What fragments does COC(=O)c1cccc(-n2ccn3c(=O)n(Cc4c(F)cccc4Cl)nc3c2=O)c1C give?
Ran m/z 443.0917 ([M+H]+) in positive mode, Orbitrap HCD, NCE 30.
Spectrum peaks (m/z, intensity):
peak 143.0052 100; peak 253.0720 2; peak 313.0926 5; peak 383.0704 4; peak 411.0652 77; peak 443.0901 8
